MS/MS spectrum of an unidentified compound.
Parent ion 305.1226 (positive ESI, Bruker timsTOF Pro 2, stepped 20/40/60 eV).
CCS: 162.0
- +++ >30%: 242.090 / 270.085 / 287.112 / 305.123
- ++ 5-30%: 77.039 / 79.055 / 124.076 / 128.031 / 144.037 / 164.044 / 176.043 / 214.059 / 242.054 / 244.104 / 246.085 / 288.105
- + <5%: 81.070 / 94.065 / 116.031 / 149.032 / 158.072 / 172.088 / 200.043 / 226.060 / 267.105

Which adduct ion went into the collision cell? [M+H]+
Monoisotopic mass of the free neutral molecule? 304.1147
What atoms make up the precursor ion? C12H16F3N4O2+
Formula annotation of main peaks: 287.112 C12H14F3N4O+, 270.085 C12H11F3N3O+, 242.090 C11H11F3N3+, 176.043 C6H5F3N3+, 164.044 C5H5F3N3+
What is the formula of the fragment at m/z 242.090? C11H11F3N3+
So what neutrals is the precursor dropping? H2O (water) to 287.112
Candidate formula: C12H15F3N4O2
What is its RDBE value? 6
Detected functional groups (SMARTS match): amide; alcohol; piperidine; trifluoromethyl
Annotated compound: 2-{3-hydroxy-1-[6-(trifluoromethyl)pyridazin-3-yl]piperidin-3-yl}acetamide
Please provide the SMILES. NC(=O)CC1(O)CCCN(c2ccc(C(F)(F)F)nn2)C1
